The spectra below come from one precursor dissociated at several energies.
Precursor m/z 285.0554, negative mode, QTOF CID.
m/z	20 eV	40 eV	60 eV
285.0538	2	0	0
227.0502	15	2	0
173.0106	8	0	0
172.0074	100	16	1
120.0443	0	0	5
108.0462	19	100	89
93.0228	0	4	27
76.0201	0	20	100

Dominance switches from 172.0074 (C6H6NO3S-) to 76.0201 (C5H2N-) across the collision energy range.
1. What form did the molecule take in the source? [M-H]-
2. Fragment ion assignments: 227.0502 C9H11N2O3S-, 172.0074 C6H6NO3S-, 108.0462 C6H6NO-, 93.0228 C5H3NO-, 76.0201 C5H2N-
3. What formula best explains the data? C11H14N2O5S
4. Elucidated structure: C=CCN(CC(=O)O)S(=O)(=O)c1ccc(OC)nc1
